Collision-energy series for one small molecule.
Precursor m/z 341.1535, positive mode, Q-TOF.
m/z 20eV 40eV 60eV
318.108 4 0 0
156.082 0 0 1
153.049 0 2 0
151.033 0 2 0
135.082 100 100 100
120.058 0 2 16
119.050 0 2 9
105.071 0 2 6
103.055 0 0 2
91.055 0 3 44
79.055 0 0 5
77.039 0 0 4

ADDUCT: [M+H]+
FRAGMENTS: 135.082 C9H11O+, 120.058 C8H8O+, 91.055 C7H7+
FORMULA: C16H24N2O4S
NAME: 2-(1,1-dioxo-1lambda6-thiomorpholin-3-yl)-N-[(4-methoxy-3-methylphenyl)methyl]-N-methylacetamide
SMILES: COc1ccc(CN(C)C(=O)CC2CS(=O)(=O)CCN2)cc1C
